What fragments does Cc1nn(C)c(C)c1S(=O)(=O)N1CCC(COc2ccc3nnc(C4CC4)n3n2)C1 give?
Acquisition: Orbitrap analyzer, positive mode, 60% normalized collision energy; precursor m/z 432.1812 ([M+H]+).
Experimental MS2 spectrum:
56.0493: 22; 173.0377: 100; 177.0770: 18
